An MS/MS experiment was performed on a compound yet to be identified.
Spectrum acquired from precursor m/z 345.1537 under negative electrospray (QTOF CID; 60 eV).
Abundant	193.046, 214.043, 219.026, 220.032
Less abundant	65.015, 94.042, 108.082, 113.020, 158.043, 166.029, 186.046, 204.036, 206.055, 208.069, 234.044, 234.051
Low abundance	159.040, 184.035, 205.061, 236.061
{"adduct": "[M-H]-", "formula": "C18H20F2N4O", "smiles": "Cn1nc(-c2ccc(F)cc2F)cc1NC(=O)N1CCCC2(CC2)C1"}
